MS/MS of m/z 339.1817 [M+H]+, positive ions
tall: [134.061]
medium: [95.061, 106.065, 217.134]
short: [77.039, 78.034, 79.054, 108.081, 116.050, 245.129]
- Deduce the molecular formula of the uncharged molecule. C19H22N4O2
- Note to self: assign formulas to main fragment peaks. 245.129 C14H17N2O2+, 217.134 C13H17N2O+, 134.061 C8H8NO+, 116.050 C8H6N+, 106.065 C7H8N+, 95.061 C5H7N2+, 78.034 C5H4N+
- RDBE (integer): 11
- Candidate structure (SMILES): C1CCN(C(=O)c2ccncc2CC)CC1C(=O)Nc1ccccn1
- Which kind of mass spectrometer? Bruker timsTOF Pro 2
- CE: 40 eV
- CCS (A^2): 178.9
